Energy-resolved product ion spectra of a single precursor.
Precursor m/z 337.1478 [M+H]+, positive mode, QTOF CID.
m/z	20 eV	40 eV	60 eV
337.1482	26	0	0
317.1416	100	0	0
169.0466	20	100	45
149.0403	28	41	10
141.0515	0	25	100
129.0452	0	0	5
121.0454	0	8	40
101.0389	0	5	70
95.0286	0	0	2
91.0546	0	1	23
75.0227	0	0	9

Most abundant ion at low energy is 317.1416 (C16H18FN4O2+); at high energy it is 141.0515 (C8H7F2+).
For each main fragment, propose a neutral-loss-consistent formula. 317.1416 C16H18FN4O2+, 169.0466 C9H7F2O+, 141.0515 C8H7F2+, 101.0389 C8H5+
What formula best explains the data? C16H18F2N4O2
Best-matching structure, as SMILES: C1CCC(c2nc(=O)[nH][nH]2)CN1C(=O)c1ccc(C(C)(F)F)cc1
